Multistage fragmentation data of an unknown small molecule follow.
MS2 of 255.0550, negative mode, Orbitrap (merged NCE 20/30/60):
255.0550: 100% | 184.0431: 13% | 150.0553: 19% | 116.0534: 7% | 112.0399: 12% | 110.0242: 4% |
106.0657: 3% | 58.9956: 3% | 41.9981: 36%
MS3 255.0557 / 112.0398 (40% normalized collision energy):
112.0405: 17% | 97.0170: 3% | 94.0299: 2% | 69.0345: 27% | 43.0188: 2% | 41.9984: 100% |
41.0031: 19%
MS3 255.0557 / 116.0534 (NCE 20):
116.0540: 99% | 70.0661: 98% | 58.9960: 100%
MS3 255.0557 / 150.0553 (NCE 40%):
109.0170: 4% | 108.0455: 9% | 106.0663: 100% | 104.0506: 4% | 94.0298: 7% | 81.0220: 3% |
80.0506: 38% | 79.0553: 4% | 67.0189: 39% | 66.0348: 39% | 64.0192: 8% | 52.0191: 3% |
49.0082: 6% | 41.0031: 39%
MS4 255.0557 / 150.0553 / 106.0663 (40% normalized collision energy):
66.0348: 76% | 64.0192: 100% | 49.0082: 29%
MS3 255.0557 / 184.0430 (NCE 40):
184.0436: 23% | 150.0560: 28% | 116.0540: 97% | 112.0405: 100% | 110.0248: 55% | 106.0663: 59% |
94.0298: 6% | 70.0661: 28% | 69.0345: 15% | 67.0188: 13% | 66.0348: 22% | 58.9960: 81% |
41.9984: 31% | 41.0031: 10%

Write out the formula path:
C9H11N4O3S-, minus C4HN3O3 gives C5H10NS-
{"adduct": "[M-H]-", "formula": "C9H12N4O3S", "smiles": "O=C(c1n[nH]c(=O)[nH]c1=O)N1CCCSCC1"}
